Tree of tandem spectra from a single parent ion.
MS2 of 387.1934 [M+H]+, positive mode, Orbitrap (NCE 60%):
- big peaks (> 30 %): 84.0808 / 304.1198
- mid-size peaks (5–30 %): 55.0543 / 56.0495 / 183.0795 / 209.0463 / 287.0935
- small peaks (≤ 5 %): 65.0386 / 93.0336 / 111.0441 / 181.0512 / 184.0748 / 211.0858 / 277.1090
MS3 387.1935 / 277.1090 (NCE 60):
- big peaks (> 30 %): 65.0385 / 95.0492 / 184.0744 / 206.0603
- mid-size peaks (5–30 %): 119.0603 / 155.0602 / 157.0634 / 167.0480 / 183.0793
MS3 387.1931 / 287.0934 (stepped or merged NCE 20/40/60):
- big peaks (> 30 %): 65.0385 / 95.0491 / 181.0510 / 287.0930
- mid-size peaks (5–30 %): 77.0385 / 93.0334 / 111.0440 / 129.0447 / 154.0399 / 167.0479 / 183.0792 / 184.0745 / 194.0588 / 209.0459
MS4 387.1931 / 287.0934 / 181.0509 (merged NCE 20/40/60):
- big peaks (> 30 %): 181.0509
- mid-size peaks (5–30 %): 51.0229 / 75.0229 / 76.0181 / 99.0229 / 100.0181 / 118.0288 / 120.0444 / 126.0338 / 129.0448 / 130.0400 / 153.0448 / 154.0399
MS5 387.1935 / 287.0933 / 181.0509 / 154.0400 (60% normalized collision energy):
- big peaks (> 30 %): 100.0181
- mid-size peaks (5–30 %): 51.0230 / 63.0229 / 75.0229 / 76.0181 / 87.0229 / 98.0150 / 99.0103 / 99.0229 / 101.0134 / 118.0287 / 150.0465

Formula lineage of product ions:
C22H23N6O+, minus C6H10N2 gives C16H13N4O+
C22H23N6O+, minus C5H12N2 gives C17H11N4O+, minus C7H6O gives C10H5N4+, minus CHN gives C9H4N3+
- What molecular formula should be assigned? C22H22N6O
- Candidate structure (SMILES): C1(n2nc(-c3ccc(Oc4ccccc4)cc3)c3c(N)ncnc32)CCCNC1
- Name: Btk inhibitor 1
